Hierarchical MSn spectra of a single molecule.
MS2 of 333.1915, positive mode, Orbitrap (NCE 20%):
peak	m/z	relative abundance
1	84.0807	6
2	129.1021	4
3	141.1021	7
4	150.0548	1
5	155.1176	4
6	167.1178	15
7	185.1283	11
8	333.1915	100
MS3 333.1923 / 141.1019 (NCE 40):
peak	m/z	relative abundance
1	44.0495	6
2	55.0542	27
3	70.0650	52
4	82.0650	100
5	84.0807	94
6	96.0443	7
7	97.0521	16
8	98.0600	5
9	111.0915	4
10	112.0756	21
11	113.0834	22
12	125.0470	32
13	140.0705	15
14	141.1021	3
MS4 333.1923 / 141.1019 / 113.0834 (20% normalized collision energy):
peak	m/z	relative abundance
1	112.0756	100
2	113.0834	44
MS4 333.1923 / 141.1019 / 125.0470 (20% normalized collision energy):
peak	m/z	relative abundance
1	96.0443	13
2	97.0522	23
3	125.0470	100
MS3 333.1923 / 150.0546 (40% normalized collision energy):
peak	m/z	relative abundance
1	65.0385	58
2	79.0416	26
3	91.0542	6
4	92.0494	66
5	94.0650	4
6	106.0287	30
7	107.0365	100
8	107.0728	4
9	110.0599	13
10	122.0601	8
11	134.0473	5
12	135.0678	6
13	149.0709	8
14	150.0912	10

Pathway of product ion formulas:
C17H25N4O3+, minus C10H12N2O2 gives C7H13N2O+, minus CH2N gives C6H11NO+
C17H25N4O3+, minus C9H17N3O gives C8H8NO2+
- Adduct: [M+H]+
- Formula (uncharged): C17H24N4O3
- Can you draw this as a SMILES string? COc1cncc(C(=O)NC2CN(C3CCCN(C)C3=O)C2)c1C
